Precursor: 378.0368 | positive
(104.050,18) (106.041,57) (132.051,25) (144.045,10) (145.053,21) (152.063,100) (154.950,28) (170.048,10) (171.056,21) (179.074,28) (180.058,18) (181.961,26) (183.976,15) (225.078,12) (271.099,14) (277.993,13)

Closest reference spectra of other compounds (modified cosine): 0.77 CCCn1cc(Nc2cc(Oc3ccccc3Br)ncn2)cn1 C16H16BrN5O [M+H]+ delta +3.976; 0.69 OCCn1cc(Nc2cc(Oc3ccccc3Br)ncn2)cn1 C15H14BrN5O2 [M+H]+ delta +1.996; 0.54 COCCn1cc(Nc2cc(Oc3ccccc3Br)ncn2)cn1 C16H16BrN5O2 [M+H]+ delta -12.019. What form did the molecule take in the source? [M+H]+. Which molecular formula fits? C15H13BrFN5O. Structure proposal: FCCn1cc(Nc2cc(Oc3ccccc3Br)ncn2)cn1. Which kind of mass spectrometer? Bruker timsTOF Pro 2. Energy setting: 60 eV. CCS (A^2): 171.5.
